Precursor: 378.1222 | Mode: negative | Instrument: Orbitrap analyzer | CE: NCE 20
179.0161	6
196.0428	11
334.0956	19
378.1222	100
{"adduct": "[M-H]-", "formula": "C18H22ClN3O4", "fragments": "179.0161 C9H6ClNO-"}
